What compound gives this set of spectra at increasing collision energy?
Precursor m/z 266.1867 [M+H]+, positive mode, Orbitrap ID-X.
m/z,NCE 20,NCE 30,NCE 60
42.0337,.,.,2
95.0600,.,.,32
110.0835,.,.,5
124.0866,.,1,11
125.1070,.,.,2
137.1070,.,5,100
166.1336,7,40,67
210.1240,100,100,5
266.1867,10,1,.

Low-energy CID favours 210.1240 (C10H16N3O2+), whereas high-energy CID favours 137.1070 (C8H13N2+).
- Peak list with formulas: 210.1240 C10H16N3O2+, 166.1336 C9H16N3+, 137.1070 C8H13N2+, 124.0866 C6H10N3+, 95.0600 C5H7N2+
- Anyone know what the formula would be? C14H23N3O2
- Predicted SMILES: CC(C)c1n[nH]c2c1CN(C(=O)OC(C)(C)C)CC2
